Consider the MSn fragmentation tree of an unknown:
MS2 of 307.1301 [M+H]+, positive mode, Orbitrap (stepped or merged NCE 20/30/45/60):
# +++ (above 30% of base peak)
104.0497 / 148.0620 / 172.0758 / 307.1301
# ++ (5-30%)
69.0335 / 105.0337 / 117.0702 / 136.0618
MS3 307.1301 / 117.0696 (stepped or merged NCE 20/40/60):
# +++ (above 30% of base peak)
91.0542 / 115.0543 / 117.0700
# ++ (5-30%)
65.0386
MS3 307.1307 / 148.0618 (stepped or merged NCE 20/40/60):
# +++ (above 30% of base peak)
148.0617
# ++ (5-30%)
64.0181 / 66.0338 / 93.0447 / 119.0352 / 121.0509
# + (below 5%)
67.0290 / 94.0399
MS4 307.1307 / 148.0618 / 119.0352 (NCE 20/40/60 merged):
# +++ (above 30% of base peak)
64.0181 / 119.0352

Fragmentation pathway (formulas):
C16H15N6O+, minus C10H9NO gives C6H6N5+, minus CH3N gives C5H3N4+
{"formula": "C16H14N6O", "smiles": "c1ccc(-c2nc(CCNc3ncnc4[nH]ncc34)co2)cc1"}
